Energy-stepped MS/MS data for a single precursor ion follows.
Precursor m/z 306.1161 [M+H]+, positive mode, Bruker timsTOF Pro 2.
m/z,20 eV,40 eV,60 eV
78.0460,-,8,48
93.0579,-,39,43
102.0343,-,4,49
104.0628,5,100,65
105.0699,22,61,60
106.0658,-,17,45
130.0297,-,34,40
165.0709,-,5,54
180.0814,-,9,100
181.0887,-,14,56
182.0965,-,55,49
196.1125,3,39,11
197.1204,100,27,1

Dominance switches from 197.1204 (C14H15N+) to 180.0814 (C13H10N+) across the collision energy range.
{"fragments": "197.1204 C14H15N+, 196.1125 C14H14N+, 182.0965 C13H12N+, 180.0814 C13H10N+, 165.0709 C13H9+, 106.0658 C7H8N+, 105.0699 C8H9+, 104.0628 C8H8+", "formula": "C16H19NO3S", "smiles": "Cc1ccccc1CNc1ccc(S(=O)(=O)CCO)cc1"}
